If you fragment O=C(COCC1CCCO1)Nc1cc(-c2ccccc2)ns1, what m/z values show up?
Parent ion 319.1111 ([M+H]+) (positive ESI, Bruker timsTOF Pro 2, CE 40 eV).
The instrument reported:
67.0547|6.2 (C5H7+)
85.0652|12.4 (C5H9O+)
162.0372|4.2 (C9H8NS+)
177.0486|28.5 (C9H9N2S+)
189.0486|100.0 (C10H9N2S+)
191.0456|6.5
217.0434|5.1 (C11H9N2OS+)
235.0536|9.9 (C11H11N2O2S+)
